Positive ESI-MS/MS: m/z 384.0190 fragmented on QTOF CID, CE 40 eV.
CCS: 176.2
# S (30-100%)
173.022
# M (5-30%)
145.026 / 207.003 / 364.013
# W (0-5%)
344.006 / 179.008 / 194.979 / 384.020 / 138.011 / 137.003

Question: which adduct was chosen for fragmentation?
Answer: [M+H]+
Question: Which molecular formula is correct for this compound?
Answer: C16H9ClF3N3OS
Question: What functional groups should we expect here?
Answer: amide; benzene ring; trifluoromethyl; aryl chloride
Question: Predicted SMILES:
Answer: O=C(Nc1nc(-c2ccccc2Cl)ns1)c1ccccc1C(F)(F)F
